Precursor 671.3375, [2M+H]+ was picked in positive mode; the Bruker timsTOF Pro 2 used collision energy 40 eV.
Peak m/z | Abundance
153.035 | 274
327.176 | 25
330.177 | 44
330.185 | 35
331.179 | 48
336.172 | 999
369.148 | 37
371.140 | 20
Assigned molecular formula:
C17H22FN3O3
Assign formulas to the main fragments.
336.172 C17H23FN3O3+; 153.035 C8H6FO2+
Substructures:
amide; methoxy; urea; benzene ring; piperidine; aryl fluoride
SMILES:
COc1ccc(F)cc1C(=O)N1CCC2C(C1)NC(=O)N2C(C)C
